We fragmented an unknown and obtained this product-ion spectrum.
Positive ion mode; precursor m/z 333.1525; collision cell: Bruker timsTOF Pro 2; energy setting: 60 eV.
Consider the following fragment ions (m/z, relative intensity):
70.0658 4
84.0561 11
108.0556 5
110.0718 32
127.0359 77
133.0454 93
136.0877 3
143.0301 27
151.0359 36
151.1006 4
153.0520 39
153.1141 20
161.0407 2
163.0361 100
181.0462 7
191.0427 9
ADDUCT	[M+H]+
FORMULA	C17H18F2N4O
SMILES	O=C(C1CC1c1ccc(F)cc1F)N1CCN(c2ncc[nH]2)CC1
